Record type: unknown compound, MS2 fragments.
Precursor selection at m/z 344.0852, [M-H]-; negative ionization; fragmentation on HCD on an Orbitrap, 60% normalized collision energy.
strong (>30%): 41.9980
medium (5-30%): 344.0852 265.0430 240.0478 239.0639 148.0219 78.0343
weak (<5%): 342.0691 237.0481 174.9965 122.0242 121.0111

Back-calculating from [M-H]-, 344.0852 + 1.0073 yields a neutral mass of 345.0925 Da.
How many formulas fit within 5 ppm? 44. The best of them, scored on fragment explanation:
C10H13F2N9OS -2.0 ppm, 99%
C12H11N9O4 -2.7 ppm, 98%
C20H15N3OS -3.2 ppm, 99%
C14H14F3N3O4 -3.4 ppm, 99%
C13H20N3O4PS +3.7 ppm, 99%
Explained-intensity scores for C20H15N3OS and C14H14F3N3O4 are indistinguishable; the molecular formula is C20H15N3OS (-3.2 ppm, RDBE 15).
Product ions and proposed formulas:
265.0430 C15H9N2OS-, loss of C5H5N
239.0639 C14H11N2S-, loss of C6H3NO
148.0219 C8H6NS-, loss of C12H8N2O
78.0343 C5H4N-, loss of C15H10N2OS
41.9980 CNO-, loss of C19H14N2S; cyanate
Cleavage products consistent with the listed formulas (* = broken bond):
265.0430 *C(=O)Nc1ccc(-c2nc3ccc(C)cc3s2)cc1
239.0639 *Nc1ccc(-c2nc3ccc(C)cc3s2)cc1
148.0219 *c1nc2ccc(C)cc2s1
78.0343 *c1cccnc1
Final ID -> Cc1ccc2nc(-c3ccc(NC(=O)c4cccnc4)cc3)sc2c1 | C20H15N3OS
Isomers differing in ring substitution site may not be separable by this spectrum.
